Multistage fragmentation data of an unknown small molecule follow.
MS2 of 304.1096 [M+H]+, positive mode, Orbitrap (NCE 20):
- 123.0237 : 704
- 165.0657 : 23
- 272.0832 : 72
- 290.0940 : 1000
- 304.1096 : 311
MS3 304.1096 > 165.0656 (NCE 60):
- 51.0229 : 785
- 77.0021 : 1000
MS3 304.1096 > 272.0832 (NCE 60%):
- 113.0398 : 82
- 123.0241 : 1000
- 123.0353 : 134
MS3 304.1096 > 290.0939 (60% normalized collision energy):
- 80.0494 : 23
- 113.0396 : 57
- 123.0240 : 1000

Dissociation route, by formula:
C15H15FN3O3+ -(C7H6FNO)-> C8H9N2O2+
C15H15FN3O3+ -(CH4O)-> C14H11FN3O2+
C15H15FN3O3+ -(CH2)-> C14H13FN3O3+
Formula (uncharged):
C15H14FN3O3
2D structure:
C(=O)(c1ccccc1F)N1CCc2[nH]nc(C(=O)OC)c2C1
